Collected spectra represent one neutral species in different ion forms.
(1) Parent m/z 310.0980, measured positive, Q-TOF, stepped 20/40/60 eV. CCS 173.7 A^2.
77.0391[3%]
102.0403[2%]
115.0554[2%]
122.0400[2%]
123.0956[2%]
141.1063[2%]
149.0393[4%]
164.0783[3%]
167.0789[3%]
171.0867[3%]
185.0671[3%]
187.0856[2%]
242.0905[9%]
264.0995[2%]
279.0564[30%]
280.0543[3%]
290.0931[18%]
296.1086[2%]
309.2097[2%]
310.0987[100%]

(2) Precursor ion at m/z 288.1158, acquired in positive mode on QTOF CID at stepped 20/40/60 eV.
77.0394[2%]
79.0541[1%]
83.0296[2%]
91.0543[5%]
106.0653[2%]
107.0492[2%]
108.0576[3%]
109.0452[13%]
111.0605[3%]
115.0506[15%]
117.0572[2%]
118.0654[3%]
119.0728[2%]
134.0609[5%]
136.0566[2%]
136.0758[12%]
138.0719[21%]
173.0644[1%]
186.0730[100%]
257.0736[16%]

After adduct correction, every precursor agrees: 287.1088 from 310.0980 as [M+Na]+, 287.1085 from 288.1158 as [M+H]+.
Formula: C12H15F2N3O3. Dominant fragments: from the [M+H]+ precursor, 257.0736 C11H11F2N2O3+, 186.0730 C9H10F2NO+, 138.0719 C8H9FN+, 115.0506 C4H7N2O2+, 109.0452 C7H6F+. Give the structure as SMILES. CNC(=O)NC(=O)CNc1cccc(OC(F)F)c1C.
